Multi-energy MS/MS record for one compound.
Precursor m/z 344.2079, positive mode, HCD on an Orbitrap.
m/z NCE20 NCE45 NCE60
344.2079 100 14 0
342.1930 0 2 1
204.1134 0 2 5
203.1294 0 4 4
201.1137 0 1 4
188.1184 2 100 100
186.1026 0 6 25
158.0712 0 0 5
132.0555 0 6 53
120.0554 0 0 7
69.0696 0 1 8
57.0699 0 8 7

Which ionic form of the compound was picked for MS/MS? [M+H]+
Candidate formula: C18H25N5O2
Elucidated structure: CC(C)(C)C(=O)NCc1nc(-c2ccc(N3CCCCC3)nc2)no1
